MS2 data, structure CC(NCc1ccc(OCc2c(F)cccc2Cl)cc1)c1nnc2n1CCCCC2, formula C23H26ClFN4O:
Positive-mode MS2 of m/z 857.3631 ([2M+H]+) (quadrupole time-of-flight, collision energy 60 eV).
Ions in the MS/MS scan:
249.0477:52 143.0056:38 138.1028:100
Ion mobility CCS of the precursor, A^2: 282.3
